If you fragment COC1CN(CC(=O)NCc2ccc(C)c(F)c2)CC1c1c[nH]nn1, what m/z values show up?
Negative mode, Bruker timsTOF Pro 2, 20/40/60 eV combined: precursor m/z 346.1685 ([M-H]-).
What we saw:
tall (30-100%): m/z 314.142 [C16H17FN5O-],346.168 [C17H21FN5O2-]
medium (5-30%): m/z 133.051 [C6H5N4-],134.059 [C8H8NO-],149.083 [C7H9N4-]
short (0-5%): m/z 104.037,107.048,109.046 [C7H6F-],120.056 [C6H6N3-],147.067 [C7H7N4-],179.094 [C8H11N4O-],180.083 [C10H11FNO-]
